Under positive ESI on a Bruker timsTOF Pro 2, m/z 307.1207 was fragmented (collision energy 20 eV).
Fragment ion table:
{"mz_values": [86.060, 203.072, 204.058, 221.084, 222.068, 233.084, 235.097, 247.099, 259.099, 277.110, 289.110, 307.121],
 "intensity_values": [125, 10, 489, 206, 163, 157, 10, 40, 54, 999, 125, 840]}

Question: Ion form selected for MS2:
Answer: [M+H]+
Question: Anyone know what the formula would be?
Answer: C14H15FN4O3
Question: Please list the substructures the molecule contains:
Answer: amide, benzene ring, aryl fluoride
Question: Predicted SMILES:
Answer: Cc1nc(C(=O)NCC2COCO2)nn1-c1ccc(F)cc1
Question: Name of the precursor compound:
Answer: N-[(1,3-dioxolan-4-yl)methyl]-1-(4-fluorophenyl)-5-methyl-1H-1,2,4-triazole-3-carboxamide
